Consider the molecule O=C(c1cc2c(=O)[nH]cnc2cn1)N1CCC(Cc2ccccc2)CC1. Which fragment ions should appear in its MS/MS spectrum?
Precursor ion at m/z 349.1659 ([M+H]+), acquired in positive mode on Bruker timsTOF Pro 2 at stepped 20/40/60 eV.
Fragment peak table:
Abundant (>30%): 146.0355 [C7H4N3O+]; 349.1662 [C20H21N4O2+] | Less abundant (5-30%): 118.0404 [C6H4N3+]; 164.0465; 174.0305 [C8H4N3O2+] | Low abundance (<5%): 76.0186; 119.0248; 176.1434 [C12H18N+]
Ion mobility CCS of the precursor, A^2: 188.0
